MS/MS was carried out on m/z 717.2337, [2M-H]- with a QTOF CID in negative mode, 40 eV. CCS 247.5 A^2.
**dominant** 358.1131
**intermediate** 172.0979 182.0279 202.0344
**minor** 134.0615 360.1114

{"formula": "C16H22FNO5S", "precursor_ion": "C32H43F2N2O10S2-", "smiles": "Cc1ccc(CS(=O)(=O)NCC(C(=O)O)C2CCOCC2)c(F)c1"}
